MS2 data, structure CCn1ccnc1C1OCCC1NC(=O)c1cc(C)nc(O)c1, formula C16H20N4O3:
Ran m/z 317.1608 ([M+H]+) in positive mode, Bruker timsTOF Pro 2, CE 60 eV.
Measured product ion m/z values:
-----
81.046: 25
108.045: 71
109.077: 44
119.061: 35
134.073: 28
135.093: 29
137.071: 32
162.103: 100
-----
